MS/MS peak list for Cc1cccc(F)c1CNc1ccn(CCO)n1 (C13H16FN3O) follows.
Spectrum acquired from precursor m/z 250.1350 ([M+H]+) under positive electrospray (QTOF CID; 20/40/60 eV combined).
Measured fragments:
	123.0610 / 100 [C8H8F+]
	250.1355 / 53 [C13H17FN3O+]
	140.0824 / 36 [C6H10N3O+]
	77.0390 / 25 [C6H5+]
	103.0546 / 20 [C8H7+]
	96.0561 / 14 [C4H6N3+]
	97.0452 / 5 [C6H6F+]
	122.0717 / 4 [C6H8N3+]
	101.0393 / 3
